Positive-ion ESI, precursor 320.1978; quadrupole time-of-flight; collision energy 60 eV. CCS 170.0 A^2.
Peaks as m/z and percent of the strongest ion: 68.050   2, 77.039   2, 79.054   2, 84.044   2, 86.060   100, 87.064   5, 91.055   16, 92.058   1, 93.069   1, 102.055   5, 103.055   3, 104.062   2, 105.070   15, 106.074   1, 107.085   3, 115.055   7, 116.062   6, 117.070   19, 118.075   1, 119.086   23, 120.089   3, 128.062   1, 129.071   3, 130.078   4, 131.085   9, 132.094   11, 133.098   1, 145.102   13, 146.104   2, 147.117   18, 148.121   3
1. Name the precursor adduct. [M+H]+
2. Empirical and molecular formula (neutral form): C17H25N3O3
3. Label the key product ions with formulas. 147.117 C11H15+, 119.086 C9H11+, 117.070 C9H9+, 91.055 C7H7+, 86.060 C4H8NO+
4. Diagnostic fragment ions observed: 91.055 = benzyl/tropylium
5. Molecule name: N4-[2-(2,4,6-trimethylphenyl)ethyl]morpholine-2,4-dicarboxamide
6. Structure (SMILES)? Cc1cc(C)c(CCNC(=O)N2CCOC(C(N)=O)C2)c(C)c1
